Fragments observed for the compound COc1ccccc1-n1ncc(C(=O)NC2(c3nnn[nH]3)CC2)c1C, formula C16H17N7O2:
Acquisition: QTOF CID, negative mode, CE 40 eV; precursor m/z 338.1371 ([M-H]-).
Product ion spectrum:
>30%	107.038 [C4H3N4-], 171.056 [C10H7N2O-], 172.064, 183.056 [C11H7N2O-], 187.088 [C11H11N2O-], 198.043
5-30%	131.036, 150.041 [C5H4N5O-], 155.060 [C10H7N2-], 170.048, 198.068 [C11H8N3O-], 199.051 [C11H7N2O2-], 213.066 [C12H9N2O2-], 230.095, 252.079, 266.096
